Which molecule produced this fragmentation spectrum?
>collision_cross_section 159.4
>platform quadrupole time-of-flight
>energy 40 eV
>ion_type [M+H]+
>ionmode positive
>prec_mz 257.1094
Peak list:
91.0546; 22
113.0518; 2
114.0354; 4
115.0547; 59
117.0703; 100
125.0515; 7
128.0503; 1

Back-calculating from [M+H]+, 257.1094 - 1.0073 yields a neutral mass of 256.1021 Da.
Elemental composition C15H13FN2O (+3.6 ppm, RDBE 10), picked from 19 formulas within 10 ppm.
Major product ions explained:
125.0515 C6H6FN2+, loss of C9H8O
117.0703 C9H9+, loss of C6H5FN2O
115.0547 C9H7+, loss of C6H7FN2O
91.0546 C7H7+, loss of C8H7FN2O
The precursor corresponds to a C15H13FN2O species with structure c1(F)cnccc1NC(=O)C1(c2ccccc2)CC1.
